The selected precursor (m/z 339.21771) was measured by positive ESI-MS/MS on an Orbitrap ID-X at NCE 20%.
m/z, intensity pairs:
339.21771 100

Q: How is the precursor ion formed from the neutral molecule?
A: [M+H]+
Q: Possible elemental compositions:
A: C20H26N4O (-0.7 ppm), C17H35FOS2 (-2.7 ppm), C13H23FN10 (+3.9 ppm); 12 CHNOPSFCl formulas within 5 ppm
Q: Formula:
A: C20H26N4O
Q: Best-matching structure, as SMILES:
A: C1(C(=O)N2CCN(c3cccc(C)c3C)CC2)CCc2cncn2C1
